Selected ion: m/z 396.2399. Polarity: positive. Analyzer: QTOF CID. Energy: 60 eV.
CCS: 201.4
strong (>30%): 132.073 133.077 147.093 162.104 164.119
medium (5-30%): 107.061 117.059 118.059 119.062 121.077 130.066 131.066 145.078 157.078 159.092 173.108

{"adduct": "[M+H]+", "neutral_mass": "395.2321", "formula": "C22H29N5O2", "fragments": "164.119 C9H14N3+; 162.104 C9H12N3+; 147.093 C9H11N2+", "name": "2-(1-{1-[1-(2-methoxyethyl)-1H-pyrazol-5-yl]bicyclo[2.1.1]hexane-5-carbonyl}piperidin-4-yl)pyrimidine", "smiles": "COCCn1nccc1C12CCC(C1)C2C(=O)N1CCC(c2ncccn2)CC1"}
